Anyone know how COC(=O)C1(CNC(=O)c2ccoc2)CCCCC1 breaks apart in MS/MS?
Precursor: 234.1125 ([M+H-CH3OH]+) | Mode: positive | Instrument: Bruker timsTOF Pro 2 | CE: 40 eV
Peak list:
peak_mz	95.0136	95.0863	112.0403	93.0708
Int.	1.00	0.26	0.05	0.05
CCS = 159.7
